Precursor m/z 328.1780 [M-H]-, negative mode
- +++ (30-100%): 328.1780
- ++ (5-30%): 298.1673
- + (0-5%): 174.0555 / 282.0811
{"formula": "C17H23N5O2", "groups": "amide; pyridine; pyrazole", "smiles": "Cc1c(C2OCCC2NC(=O)c2ccnc(N(C)C)c2)cnn1C", "instrument": "Orbitrap ID-X", "collision_energy": "NCE 20%"}
